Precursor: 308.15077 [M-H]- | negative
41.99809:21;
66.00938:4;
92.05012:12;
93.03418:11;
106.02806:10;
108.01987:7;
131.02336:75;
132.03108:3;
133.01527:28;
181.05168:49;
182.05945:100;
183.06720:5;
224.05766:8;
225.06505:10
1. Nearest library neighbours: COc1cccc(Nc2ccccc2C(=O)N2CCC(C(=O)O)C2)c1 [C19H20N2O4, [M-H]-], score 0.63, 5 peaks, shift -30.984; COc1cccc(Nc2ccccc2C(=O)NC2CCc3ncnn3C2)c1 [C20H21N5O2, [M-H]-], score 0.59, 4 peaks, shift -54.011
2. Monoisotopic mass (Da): 309.1590
3. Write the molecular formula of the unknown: C17H19N5O
4. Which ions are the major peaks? 225.06505 C11H7N5O-; 224.05766 C11H6N5O-; 182.05945 C10H6N4-; 181.05168 C10H5N4-; 133.01527 C5HN4O-; 131.02336 C5HN5-; 106.02806 C4H2N4-; 93.03418 C6H5O-
5. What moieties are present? benzene ring, imidazole, pyrimidine
6. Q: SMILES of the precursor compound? c1ccc(Oc2nc(NC3CCCCC3)c3[nH]cnc3n2)cc1
7. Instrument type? Orbitrap ID-X
8. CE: NCE 60
